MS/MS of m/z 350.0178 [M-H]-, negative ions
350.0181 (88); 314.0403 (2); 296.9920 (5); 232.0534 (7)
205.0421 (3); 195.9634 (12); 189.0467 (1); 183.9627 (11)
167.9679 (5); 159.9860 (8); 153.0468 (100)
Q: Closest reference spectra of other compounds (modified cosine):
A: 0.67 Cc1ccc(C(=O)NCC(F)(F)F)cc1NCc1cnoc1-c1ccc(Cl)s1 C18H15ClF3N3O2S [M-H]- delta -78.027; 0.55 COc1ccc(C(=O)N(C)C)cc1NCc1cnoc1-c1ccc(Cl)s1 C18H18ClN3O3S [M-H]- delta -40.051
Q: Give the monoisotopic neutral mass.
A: 351.0245
Q: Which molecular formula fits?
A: C15H11ClFN3O2S
Q: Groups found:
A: amide, aniline nitrogen, benzene ring, thiophene, aryl fluoride, aryl chloride
Q: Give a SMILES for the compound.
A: N(Cc1cnoc1-c1ccc(Cl)s1)c1ccc(F)c(C(N)=O)c1
Q: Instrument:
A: Bruker timsTOF Pro 2
Q: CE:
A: 20 eV
Q: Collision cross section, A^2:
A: 174.7
